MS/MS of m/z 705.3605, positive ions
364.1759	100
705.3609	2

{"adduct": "[2M+Na]+", "formula": "C18H23N5O2", "instrument": "Bruker timsTOF Pro 2", "collision_energy": "20/40/60 eV combined", "ccs": "267.7"}
